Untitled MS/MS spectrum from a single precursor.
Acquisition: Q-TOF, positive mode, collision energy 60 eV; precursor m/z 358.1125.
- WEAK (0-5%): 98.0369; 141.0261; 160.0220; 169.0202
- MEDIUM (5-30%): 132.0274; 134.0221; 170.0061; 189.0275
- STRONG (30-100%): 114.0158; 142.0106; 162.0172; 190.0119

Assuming [M+H]+, what neutral mass results? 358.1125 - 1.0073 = 357.1052 Da.
Taking C14H14F3N5O3 from the 93 candidates at 10 ppm (+1.0 ppm error, RDBE 9).
MS2 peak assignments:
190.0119 C7H3F3NO2+, loss of C7H12N4O
189.0275 C7H4F3N2O+, loss of C7H11N3O2
162.0172 C6H3F3NO+, loss of C8H12N4O2
134.0221 C5H3F3N+, loss of C9H12N4O3
Formula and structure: C14H14F3N5O3; CCOc1nc(C(F)(F)F)ccc1C(=O)N1CCn2c(n[nH]c2=O)C1
